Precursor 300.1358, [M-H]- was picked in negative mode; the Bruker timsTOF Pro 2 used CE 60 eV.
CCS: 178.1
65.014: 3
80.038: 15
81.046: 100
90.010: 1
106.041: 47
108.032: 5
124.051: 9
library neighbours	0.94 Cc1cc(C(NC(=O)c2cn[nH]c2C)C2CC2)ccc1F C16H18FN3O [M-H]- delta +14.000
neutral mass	301.1426
formula	C16H19N3O3
rdbe	9
smiles	COC(=O)C(C)C(NC(=O)c1cn[nH]c1C)c1ccccc1
name	methyl 2-methyl-3-[(5-methyl-1H-pyrazol-4-yl)formamido]-3-phenylpropanoate
